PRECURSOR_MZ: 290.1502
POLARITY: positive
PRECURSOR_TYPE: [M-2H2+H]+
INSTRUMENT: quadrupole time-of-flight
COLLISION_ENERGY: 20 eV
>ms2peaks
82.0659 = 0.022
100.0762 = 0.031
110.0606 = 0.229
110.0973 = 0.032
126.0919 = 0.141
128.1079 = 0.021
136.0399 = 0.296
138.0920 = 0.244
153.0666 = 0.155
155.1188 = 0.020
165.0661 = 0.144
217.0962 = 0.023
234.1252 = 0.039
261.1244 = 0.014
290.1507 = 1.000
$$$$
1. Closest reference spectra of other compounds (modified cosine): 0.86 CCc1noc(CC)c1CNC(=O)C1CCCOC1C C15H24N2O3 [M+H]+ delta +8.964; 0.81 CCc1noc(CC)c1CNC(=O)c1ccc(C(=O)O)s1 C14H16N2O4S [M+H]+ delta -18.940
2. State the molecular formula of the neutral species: C15H23N3O3
3. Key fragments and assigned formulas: 234.1252 C12H16N3O2+; 165.0661 C8H9N2O2+; 153.0666 C7H9N2O2+; 138.0920 C8H12NO+; 136.0399 C7H6NO2+; 126.0919 C7H12NO+; 110.0973 C7H12N+; 110.0606 C6H8NO+
4. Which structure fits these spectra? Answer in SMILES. c1ccc(=O)[nH]c1C(=O)N(CCN(C)C)CC1CCCO1
5. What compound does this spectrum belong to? N-[2-(dimethylamino)ethyl]-6-oxo-N-[(oxolan-2-yl)methyl]-1,6-dihydropyridine-2-carboxamide
